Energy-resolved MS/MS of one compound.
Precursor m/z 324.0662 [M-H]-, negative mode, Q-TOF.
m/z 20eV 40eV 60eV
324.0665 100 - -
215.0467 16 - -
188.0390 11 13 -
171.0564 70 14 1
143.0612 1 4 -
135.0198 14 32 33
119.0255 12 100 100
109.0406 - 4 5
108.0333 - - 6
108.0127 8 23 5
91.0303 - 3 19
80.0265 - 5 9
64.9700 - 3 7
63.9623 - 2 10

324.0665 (C13H14N3O5S-) is most intense at low collision energy but is overtaken by 119.0255 (C6H3N2O-) at high collision energy.
- Which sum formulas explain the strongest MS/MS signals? 215.0467 C11H7N2O3-, 188.0390 C7H10NO3S-, 171.0564 C10H7N2O-, 135.0198 C6H3N2O2-, 119.0255 C6H3N2O-, 108.0127 C2H6NO2S-, 91.0303 C5H3N2-, 63.9623 O2S-
- Empirical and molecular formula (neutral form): C13H15N3O5S
- Any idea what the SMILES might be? Cc1oc(S(=O)(=O)N(C)C)cc1C(=O)Nc1ccncc1O
